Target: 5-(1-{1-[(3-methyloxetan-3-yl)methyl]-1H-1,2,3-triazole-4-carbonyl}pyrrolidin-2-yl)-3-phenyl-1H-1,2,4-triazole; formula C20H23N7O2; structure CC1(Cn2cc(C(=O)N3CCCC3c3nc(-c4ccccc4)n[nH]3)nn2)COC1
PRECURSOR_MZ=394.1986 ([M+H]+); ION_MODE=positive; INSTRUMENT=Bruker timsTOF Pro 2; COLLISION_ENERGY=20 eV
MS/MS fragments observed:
WEAK (up to 5%): 336.1824; 296.1511; 282.1358; 265.1089; 198.1034 [C12H12N3+]; 154.0869
MEDIUM (5 to 30%): 349.1674; 294.1359; 215.1300 [C12H15N4+]; 213.1145 [C12H13N4+]
STRONG (over 30%): 394.1991 [C20H24N7O2+]; 366.1928
CCS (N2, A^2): 200.3
